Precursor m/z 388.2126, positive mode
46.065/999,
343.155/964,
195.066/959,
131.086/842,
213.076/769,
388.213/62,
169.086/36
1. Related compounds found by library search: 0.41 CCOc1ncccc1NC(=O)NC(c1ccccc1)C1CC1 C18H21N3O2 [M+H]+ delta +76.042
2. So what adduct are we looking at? [M+H]+
3. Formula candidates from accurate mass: C14H31ClFN5O4 (+1.2 ppm), C22H29NO5 (+1.9 ppm), C12H30FN7O4S (-2.8 ppm), C17H30ClN5O3 (+4.1 ppm); 28 CHNOPSFCl formulas within 5 ppm
4. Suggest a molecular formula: C22H29NO5
5. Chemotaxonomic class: Benzenoids > Benzene and substituted derivatives > Benzoic acids and derivatives
6. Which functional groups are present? ester; methoxy; tertiary amine; benzene ring
7. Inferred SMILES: CCC(COC(=O)c1cc(OC)c(OC)c(OC)c1)(c1ccccc1)N(C)C
8. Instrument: Orbitrap ID-X
9. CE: 15% (normalized)
